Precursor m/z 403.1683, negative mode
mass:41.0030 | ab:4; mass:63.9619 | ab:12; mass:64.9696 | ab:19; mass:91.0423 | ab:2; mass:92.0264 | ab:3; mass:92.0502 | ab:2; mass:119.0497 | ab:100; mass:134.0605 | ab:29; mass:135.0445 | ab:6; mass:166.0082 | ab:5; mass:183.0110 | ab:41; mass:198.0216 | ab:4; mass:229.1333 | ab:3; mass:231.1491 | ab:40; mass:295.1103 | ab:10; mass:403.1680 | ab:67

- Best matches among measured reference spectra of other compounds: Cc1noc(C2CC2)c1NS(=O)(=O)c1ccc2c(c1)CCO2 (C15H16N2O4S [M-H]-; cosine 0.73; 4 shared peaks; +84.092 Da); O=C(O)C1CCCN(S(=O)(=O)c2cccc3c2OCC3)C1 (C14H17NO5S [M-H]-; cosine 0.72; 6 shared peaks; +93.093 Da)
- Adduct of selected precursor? [M-H]-
- Formula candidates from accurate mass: C17H30ClN4O3P (+2.9 ppm), C21H28N2O4S (-3.5 ppm), C21H25F5O2 (-4.7 ppm), C24H24N2O4 (+4.9 ppm); 61 CHNOPSFCl formulas within 5 ppm
- Formula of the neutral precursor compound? C21H28N2O4S
- For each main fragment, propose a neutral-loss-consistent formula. 198.0216 C8H8NO3S-; 183.0110 C8H7O3S-; 166.0082 C8H6O2S-; 134.0605 C8H8NO-; 119.0497 C8H7O-; 64.9696 HO2S-; 63.9619 O2S-; 41.0030 C2HO-
- Best-matching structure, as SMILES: CC(=O)c1cccc(S(=O)(=O)NCC2CCN(Cc3cc(C)oc3C)CC2)c1
- MS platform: Orbitrap ID-X, MSn scans merged into one pseudo-MS2
- CE: merged NCE 20/40/45/60
